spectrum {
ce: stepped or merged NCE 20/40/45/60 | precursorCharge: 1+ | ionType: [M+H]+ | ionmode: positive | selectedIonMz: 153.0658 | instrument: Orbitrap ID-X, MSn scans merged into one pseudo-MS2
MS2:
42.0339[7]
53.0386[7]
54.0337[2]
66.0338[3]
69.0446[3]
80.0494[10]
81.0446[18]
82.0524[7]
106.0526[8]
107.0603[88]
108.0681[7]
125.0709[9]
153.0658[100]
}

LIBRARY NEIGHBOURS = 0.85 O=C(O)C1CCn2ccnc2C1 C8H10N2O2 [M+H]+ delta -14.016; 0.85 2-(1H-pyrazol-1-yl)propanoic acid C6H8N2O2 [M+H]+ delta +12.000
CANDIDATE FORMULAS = C7H8N2O2 (-0.4 ppm)
FORMULA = C7H8N2O2
FRAGMENTS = 125.0709 C6H9N2O+; 108.0681 C6H8N2+; 107.0603 C6H7N2+; 106.0526 C6H6N2+; 82.0524 C4H6N2+; 81.0446 C4H5N2+; 80.0494 C5H6N+; 53.0386 C4H5+
SMILES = O=C(O)C1CCc2nccn21
